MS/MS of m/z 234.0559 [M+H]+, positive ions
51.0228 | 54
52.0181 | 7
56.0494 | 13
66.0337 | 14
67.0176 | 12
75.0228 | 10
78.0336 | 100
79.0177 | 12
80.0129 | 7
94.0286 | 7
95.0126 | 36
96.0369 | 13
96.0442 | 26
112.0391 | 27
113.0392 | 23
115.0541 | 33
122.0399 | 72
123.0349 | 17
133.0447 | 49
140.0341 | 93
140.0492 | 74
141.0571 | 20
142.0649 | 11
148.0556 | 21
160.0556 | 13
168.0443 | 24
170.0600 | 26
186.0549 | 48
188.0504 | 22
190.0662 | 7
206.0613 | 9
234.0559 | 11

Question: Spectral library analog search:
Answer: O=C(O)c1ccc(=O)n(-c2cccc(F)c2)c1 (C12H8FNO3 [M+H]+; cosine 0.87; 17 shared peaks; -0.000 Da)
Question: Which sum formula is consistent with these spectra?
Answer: C12H8FNO3
Question: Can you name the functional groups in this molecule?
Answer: carboxylic acid; benzene ring; pyridine; aryl fluoride
Question: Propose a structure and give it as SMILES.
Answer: O=C(O)c1ccc(=O)n(-c2ccccc2F)c1
Question: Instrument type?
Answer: Orbitrap ID-X
Question: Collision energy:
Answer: 60% (normalized)
